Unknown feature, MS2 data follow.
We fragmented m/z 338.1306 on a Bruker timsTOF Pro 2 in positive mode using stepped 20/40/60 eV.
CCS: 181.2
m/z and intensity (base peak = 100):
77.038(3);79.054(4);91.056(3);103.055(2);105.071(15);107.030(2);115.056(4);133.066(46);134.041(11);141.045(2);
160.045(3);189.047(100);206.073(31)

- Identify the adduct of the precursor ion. [M+H]+
- So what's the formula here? C19H16FN3O2
- Known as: 1-(4-fluorophenyl)-N-(2-hydroxy-2,3-dihydro-1H-inden-1-yl)-1H-pyrazole-3-carboxamide
- SMILES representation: c1ccc2c(c1)C(NC(=O)c1ccn(-c3ccc(F)cc3)n1)C(O)C2
